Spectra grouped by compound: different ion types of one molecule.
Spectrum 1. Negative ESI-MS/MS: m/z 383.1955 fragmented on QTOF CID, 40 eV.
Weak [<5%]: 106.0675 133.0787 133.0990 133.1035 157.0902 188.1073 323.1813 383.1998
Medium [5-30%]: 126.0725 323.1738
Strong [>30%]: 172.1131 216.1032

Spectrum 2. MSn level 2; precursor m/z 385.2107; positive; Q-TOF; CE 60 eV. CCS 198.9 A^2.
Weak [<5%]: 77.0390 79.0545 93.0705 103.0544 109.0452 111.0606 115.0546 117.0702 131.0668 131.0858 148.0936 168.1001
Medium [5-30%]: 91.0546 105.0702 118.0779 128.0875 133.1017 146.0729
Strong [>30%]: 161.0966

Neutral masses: 384.2028 from 383.1955 as [M-H]-; 384.2034 from 385.2107 as [M+H]+.
- So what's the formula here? C20H27F3N2O2
- What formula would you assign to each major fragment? from the [M-H]- precursor, 323.1738 C18H22F3N2-, 216.1032 C13H14NO2-, 188.1073 C12H14NO-, 172.1131 C12H14N-, 126.0725 C7H9FN-
- Inferred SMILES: CC(C)(C)c1ccc(C(=O)NCC(=O)N2CCC(C(F)(F)F)C2(C)C)cc1
